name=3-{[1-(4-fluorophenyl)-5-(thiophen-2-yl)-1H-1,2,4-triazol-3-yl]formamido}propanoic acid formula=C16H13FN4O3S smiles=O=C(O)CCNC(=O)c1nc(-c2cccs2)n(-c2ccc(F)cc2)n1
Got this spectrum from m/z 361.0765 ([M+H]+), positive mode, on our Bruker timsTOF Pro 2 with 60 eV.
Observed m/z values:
strong (>30%): 83.0302 95.0301 [C6H4F+] 135.0360
medium (5-30%): 108.0255 123.0362 135.0020 272.0298 [C13H7FN3OS+]
weak (<5%): 75.0240 107.0300 163.0306
